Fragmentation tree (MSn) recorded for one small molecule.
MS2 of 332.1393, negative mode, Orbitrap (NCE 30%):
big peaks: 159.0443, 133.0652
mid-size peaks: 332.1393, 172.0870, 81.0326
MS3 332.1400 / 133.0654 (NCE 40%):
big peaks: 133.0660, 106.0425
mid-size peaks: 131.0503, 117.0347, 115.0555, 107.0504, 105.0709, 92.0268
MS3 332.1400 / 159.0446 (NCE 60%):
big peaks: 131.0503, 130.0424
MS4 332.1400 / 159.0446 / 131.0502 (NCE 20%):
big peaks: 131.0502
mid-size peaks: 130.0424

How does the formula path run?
C20H18N3O2-, minus C11H9N3O gives C9H9O-
C20H18N3O2-, minus C10H11N3 gives C10H7O2-, minus CO gives C9H7O-
In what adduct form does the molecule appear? [M-H]-. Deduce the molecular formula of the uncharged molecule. C20H19N3O2. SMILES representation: c1cccc(Cn2cc(NC(=O)C3CCOc4ccccc43)cn2)c1.
